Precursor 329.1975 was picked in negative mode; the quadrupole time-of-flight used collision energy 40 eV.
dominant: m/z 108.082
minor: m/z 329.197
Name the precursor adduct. [M-H]-. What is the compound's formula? C18H26N4O2. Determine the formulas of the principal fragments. 108.082 C7H10N-. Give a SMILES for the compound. CC(C)c1[nH]ccc1C(=O)NC(c1nccn1C)C1CCOCC1.
